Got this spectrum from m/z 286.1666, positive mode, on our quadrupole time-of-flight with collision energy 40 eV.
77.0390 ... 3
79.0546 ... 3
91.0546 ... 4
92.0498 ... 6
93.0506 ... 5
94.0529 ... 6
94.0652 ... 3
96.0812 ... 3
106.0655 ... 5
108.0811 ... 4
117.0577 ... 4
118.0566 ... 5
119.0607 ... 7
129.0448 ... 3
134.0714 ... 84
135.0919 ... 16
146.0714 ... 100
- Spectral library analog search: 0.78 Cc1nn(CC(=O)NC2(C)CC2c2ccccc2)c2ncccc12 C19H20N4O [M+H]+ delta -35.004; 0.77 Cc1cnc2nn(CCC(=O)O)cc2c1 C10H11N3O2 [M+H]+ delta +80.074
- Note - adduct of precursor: [M+H]+
- What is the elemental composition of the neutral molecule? C15H19N5O
- Annotated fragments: 146.0714 C8H8N3+, 135.0919 C8H11N2+, 134.0714 C7H8N3+, 119.0607 C7H7N2+, 117.0577 C8H7N+, 106.0655 C7H8N+, 94.0529 C5H6N2+, 92.0498 C6H6N+
- Predicted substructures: amide; primary amine; pyridine; pyrrolidine; pyrazole
- Canonical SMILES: Cc1nn(CC(=O)N2CC3CCC3(N)C2)c2ncccc12
- Best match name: rac-1-[(1R,5S)-1-amino-3-azabicyclo[3.2.0]heptan-3-yl]-2-{3-methyl-1H-pyrazolo[3,4-b]pyridin-1-yl}ethan-1-one
